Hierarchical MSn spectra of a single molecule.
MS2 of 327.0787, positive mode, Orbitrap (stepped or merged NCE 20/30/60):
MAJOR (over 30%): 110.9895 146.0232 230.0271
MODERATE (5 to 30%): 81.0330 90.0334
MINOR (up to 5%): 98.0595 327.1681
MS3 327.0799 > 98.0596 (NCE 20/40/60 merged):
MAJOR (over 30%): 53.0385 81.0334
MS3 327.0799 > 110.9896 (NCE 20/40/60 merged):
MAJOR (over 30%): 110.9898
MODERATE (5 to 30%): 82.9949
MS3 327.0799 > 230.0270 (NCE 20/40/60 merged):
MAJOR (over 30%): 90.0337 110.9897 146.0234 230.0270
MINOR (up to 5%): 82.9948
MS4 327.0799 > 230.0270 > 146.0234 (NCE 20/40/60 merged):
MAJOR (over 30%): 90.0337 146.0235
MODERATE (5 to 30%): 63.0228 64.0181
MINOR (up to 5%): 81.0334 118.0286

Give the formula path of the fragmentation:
C17H15N2O3S+ -(C12H7NO2S)-> C5H8NO+
C17H15N2O3S+ -(C12H12N2O2)-> C5H3OS+
C17H15N2O3S+ -(C5H7NO)-> C12H8NO2S+ -(C4H4S)-> C8H4NO2+
Adduct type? [M+H]+
Neutral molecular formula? C17H14N2O3S
Which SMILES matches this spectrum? c1coc(CNC(=O)c2ccccc2NC(=O)c2cccs2)c1
